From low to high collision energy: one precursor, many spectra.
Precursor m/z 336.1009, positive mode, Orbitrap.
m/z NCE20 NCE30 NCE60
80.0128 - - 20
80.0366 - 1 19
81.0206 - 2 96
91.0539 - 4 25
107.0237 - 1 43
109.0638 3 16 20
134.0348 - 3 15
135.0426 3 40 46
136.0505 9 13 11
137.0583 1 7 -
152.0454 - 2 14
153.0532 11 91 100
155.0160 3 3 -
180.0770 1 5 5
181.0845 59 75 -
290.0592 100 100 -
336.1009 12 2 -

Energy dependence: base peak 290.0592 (C13H12N3O3S+) at low CE -> 153.0532 (C6H7N3O2+) at high CE.
1. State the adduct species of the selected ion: [M+H]+
2. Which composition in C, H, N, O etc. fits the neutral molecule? C15H17N3O4S
3. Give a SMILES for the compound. c1ccc(C)cc1S(=O)(=O)N1CCn2ncc(C(=O)OCC)c21
